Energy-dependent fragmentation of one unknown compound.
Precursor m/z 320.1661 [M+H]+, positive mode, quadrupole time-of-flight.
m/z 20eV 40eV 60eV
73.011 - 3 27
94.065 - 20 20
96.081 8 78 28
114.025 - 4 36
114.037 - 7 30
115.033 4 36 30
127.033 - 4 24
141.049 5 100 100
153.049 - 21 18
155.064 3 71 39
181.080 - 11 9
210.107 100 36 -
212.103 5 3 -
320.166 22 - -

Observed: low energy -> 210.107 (C10H16N3S+) base peak; high energy -> 141.049 (C6H9N2S+) base peak.
- What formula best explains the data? C14H21N7S
- SMILES: c1(C)csc(N2CCN(Cc3nnnn3C3CC3)CC2C)n1
- Library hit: 4-[(1-cyclopropyl-1H-1,2,3,4-tetrazol-5-yl)methyl]-2-methyl-1-(4-methyl-1,3-thiazol-2-yl)piperazine
